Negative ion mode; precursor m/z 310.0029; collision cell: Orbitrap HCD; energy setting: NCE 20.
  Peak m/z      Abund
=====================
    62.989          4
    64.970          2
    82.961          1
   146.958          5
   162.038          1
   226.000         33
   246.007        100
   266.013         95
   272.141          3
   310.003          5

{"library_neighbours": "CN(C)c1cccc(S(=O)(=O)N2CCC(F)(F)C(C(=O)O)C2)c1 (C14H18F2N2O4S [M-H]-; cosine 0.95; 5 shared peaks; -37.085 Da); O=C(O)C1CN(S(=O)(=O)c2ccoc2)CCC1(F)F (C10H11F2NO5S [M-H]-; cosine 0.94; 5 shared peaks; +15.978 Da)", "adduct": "[M-H]-", "neutral_mass": "311.0098", "candidate_formulas": "C10H11F2NO4S2 (+1.4 ppm), C7H12F3NO5S2 (-2.3 ppm), C9H7ClN7O2P (+4.6 ppm); 37 CHNOPSFCl formulas within 5 ppm", "formula": "C10H11F2NO4S2", "fragments": "266.013 C9H10F2NO2S2-; 246.007 C9H9FNO2S2-; 226.000 C9H8NO2S2-; 146.958 C4H3O2S2-", "rdbe": "5", "smiles": "s1ccc(S(=O)(=O)N2CCC(F)(F)C(C(=O)O)C2)c1"}
